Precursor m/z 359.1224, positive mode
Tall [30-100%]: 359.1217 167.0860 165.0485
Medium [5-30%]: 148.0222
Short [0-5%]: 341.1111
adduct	[M+H]+
neutral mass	358.1140
candidate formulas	C22H18N2OS (+3.2 ppm), C17H18F4N2S (+6.8 ppm), C11H16ClFN10O (-8.3 ppm); 99 CHNOPSFCl formulas within 10 ppm
formula	C22H18N2OS
smiles	O=C(NCc1nc2ccccc2s1)C(c1ccccc1)c1ccccc1
name	N-[(1,3-benzothiazol-2-yl)methyl]-2,2-diphenylacetamide
instrument	Bruker timsTOF Pro 2
collision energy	20 eV
ccs	186.9
